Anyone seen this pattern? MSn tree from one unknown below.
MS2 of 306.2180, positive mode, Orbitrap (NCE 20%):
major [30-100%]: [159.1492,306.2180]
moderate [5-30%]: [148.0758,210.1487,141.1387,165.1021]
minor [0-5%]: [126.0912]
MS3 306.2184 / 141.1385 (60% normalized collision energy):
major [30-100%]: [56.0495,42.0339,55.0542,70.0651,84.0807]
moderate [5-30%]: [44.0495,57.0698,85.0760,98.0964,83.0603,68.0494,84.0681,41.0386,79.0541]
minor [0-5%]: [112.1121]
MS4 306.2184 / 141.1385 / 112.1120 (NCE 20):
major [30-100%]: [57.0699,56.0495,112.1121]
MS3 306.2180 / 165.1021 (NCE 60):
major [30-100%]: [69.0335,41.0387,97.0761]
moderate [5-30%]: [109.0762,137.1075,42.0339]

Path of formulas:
C17H28N3O2+, minus C9H11NO2 gives C8H17N2+, minus CH3N gives C7H14N+
C17H28N3O2+, minus C8H15NO gives C9H13N2O+
adduct: [M+H]+
formula: C17H27N3O2
smiles: CC(C)(O)CN1CCN(C(=O)c2cc3c([nH]2)CCCC3)CC1
